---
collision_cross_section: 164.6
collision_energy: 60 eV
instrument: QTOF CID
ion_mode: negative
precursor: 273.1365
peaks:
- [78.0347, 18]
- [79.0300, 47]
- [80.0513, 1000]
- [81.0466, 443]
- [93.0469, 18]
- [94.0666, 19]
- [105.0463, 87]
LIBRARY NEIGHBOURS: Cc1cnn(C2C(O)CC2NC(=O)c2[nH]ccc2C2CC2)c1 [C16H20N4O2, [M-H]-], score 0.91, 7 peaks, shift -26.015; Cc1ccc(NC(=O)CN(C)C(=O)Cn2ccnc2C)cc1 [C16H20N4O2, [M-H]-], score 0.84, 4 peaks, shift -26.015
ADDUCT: [M-H]-
NEUTRAL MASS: 274.1430
CANDIDATE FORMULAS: C14H18N4O2 (+2.9 ppm), C11H22ClF3N2 (+5.2 ppm), C8H20F2N4O4 (-5.4 ppm), C9H19ClN8 (+6.0 ppm), C11H22N4O2S (-9.4 ppm); 13 CHNOPSFCl formulas within 10 ppm
FORMULA: C14H18N4O2
SMILES: Cc1cnn(C2C(O)CC2NC(=O)c2[nH]ccc2C)c1
